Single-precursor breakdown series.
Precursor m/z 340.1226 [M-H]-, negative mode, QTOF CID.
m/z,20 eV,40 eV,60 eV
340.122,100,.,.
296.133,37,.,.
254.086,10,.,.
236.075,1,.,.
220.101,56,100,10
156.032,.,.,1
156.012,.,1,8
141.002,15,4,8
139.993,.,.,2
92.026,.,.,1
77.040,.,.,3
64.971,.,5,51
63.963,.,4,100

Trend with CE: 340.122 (C16H22NO5S-) dominant early, 63.963 (O2S-) dominant late.
What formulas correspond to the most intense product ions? 296.133 C15H22NO3S-; 254.086 C12H16NO3S-; 220.101 C9H18NO3S-; 141.002 C6H5O2S-; 64.971 HO2S-; 63.963 O2S-
Molecular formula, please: C16H23NO5S
In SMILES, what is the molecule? CCCOC1CCCN(S(=O)(=O)c2cccc(C(=O)O)c2)CC1
Which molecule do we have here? 3-[(4-propoxyazepan-1-yl)sulfonyl]benzoic acid
